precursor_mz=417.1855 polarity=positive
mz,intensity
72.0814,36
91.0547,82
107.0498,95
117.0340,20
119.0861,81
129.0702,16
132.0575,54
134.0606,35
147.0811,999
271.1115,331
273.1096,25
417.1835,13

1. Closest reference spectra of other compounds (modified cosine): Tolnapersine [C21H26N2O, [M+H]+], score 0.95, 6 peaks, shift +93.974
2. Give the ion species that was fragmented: [M+H]+
3. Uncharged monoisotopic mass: 416.1770
4. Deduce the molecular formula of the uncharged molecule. C22H28N2O4S
5. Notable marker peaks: 91.0547 = benzyl/tropylium
6. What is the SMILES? CCN(CC)S(=O)(=O)c1cc(C(=O)NC2CCCc3c(O)cccc32)ccc1C
7. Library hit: 3-(diethylsulfamoyl)-N-(5-hydroxy-1,2,3,4-tetrahydronaphthalen-1-yl)-4-methylbenzamide
8. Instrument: Bruker timsTOF Pro 2
9. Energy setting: stepped 20/40/60 eV
10. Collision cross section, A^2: 205.1
